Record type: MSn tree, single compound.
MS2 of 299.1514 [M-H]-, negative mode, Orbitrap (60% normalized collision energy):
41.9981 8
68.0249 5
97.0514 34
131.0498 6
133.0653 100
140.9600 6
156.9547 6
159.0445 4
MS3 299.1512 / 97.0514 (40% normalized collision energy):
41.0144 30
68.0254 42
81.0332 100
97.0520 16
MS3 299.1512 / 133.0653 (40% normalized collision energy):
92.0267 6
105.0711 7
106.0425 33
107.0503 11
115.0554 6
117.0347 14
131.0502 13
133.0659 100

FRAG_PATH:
C16H19N4O2-, minus C13H14O2 gives C3H5N4-
C16H19N4O2-, minus C7H10N4O gives C9H9O-
Empirical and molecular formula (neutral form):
C16H20N4O2
Compound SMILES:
CC(C)n1cnnc1CNC(=O)C1CCOc2ccccc21
